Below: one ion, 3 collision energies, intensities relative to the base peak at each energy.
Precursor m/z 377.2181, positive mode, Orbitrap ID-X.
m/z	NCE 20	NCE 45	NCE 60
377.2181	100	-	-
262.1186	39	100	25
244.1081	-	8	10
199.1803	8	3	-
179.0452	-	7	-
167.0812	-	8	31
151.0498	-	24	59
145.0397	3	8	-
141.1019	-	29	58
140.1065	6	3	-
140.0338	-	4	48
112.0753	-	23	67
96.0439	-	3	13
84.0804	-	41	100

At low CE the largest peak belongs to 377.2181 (C19H29N4O4+); by high CE, 84.0804 (C5H10N+) is largest.
1. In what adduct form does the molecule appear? [M+H]+
2. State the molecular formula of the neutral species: C19H28N4O4
3. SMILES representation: CC1CN(CC2CCCN2C(=O)CNC(=O)c2ncccc2O)CC(C)O1
